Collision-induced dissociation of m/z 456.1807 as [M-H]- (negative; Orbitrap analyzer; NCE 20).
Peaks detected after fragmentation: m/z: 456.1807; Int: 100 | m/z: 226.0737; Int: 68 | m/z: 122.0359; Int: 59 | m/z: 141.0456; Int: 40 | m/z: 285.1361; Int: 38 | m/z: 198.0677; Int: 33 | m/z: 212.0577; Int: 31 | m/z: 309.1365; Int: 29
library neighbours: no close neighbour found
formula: C24H23N7O3
fragments: 226.0737 C11H8N5O-, 212.0577 C10H6N5O-, 141.0456 C9H5N2-
smiles: O=C(Cn1cnc2c(nnn2-c2ccccc2)c1=O)NCc1ccccc1CN1CCCC1=O
